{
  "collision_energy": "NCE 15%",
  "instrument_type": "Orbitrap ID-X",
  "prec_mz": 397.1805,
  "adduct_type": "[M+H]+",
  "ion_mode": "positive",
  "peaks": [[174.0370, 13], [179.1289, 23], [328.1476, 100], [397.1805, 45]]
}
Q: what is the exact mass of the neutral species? 396.1732. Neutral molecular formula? C20H24N6OS. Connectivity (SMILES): O=C(CN1CCC(Cn2ccnn2)CC1)NC(c1ccccc1)c1nccs1.
